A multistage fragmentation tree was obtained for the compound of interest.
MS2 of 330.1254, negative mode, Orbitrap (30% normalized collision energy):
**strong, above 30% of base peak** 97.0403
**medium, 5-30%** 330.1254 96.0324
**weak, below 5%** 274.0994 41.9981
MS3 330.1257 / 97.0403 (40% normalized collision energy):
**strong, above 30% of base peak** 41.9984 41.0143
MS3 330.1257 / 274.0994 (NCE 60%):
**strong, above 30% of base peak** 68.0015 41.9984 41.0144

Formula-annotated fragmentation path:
C17H17FN3O3-, minus C13H12FNO2 gives C4H5N2O-
C17H17FN3O3-, minus C3H4O gives C14H13FN3O2-
- Anyone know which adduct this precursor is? [M-H]-
- Which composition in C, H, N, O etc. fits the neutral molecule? C17H18FN3O3
- SMILES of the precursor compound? Cc1cc(NC(=O)C2CCN(C(=O)c3ccccc3F)CC2)no1
